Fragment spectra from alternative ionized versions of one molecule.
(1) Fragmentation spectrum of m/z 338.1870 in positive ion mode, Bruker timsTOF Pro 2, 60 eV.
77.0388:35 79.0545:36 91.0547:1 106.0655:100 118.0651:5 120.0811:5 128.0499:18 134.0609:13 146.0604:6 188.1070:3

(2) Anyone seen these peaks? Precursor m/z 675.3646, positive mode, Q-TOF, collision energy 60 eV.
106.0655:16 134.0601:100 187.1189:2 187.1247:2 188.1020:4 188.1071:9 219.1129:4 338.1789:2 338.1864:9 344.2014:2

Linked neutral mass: 337.1797 from 338.1870 as [M+H]+, 337.1787 from 675.3646 as [2M+H]+
Anyone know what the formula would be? C20H23N3O2. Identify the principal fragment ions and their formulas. from the [M+H]+ precursor, 134.0609 C8H8NO+, 128.0499 C9H6N+, 106.0655 C7H8N+, 79.0545 C6H7+, 77.0388 C6H5+. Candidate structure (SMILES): Cc1ccc(C(=O)NCCCC(=O)N2CCc3ccccc32)c(C)n1.
